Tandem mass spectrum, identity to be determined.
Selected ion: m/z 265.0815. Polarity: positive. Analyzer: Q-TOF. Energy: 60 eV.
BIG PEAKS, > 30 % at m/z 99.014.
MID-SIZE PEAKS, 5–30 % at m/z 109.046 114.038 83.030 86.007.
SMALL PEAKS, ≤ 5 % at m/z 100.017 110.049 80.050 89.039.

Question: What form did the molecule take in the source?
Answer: [M+H]+
Question: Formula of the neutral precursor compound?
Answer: C13H13FN2OS
Question: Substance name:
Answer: 2-ethyl-N-[(4-fluorophenyl)methyl]-1,3-thiazole-5-carboxamide
Question: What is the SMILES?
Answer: CCc1ncc(C(=O)NCc2ccc(F)cc2)s1
